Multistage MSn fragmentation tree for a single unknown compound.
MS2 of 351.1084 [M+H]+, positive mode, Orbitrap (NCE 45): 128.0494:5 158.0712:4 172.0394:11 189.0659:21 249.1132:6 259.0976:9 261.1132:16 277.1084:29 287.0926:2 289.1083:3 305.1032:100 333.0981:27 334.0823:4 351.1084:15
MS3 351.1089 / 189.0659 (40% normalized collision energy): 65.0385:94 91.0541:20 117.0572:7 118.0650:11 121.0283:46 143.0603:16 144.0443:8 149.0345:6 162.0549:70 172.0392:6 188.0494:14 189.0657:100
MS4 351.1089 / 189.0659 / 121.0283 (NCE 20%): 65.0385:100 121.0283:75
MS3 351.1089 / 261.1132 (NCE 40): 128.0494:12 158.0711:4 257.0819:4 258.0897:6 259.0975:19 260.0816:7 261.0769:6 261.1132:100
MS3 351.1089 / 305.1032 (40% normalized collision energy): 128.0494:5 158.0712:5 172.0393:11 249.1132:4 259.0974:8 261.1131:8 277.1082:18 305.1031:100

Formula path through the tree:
C18H15N4O4+, minus C2H2O4 gives C16H13N4+
C18H15N4O4+, minus CH2O2 gives C17H13N4O2+
Q: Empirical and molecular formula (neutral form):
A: C18H14N4O4
Q: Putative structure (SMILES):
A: O=C(O)c1cccc(Nc2ccnc(Nc3cccc(C(=O)O)c3)n2)c1
